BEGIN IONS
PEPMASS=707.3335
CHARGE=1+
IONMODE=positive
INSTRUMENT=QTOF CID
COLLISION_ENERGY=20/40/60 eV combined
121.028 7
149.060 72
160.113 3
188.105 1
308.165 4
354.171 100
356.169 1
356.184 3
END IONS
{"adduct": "[2M+H]+", "neutral_mass": "353.1627", "formula": "C21H23NO4", "fragments": "354.171 C21H24NO4+; 149.060 C9H9O2+; 121.028 C7H5O2+", "groups": "carboxylic acid, amide, benzene ring, piperidine", "name": "1-(4-ethoxybenzoyl)-4-phenylpiperidine-4-carboxylic acid", "smiles": "CCOc1ccc(C(=O)N2CCC(C(=O)O)(c3ccccc3)CC2)cc1"}
